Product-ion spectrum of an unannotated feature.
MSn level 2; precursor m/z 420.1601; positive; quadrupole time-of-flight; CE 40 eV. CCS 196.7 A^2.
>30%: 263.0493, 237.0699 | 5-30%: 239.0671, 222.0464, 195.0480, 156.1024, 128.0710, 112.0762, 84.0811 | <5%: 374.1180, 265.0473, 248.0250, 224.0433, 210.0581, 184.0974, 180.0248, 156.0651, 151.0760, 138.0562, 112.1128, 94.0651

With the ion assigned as [M+H]+, the free molecule has mass 420.1601 - 1.0073 = 419.1528.
146 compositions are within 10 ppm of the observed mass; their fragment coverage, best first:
C20H25N3O5S +3.2 ppm, 98%
C28H21NO3 +1.6 ppm, 89%
C18H19F2N7O3 +2.6 ppm, 82%
C13H25N9O3S2 +1.5 ppm, 81%
Assigned: C20H25N3O5S; ppm error +3.2; rings + double bonds 10.
Main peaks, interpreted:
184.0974 C9H14NO3+, loss of C11H12N2O2S
156.1024 C8H14NO2+, loss of C12H12N2O3S
128.0710 C6H10NO2+, loss of C14H16N2O3S
112.0762 C6H10NO+, loss of C14H16N2O4S
84.0811 C5H10N+, loss of C15H16N2O5S; tetrahydropyridinium (piperidine type)
Taken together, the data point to CCOC(=O)N1CCC(C(=O)Nc2nc(-c3ccc(OC)cc3OC)cs2)CC1 (C20H25N3O5S).
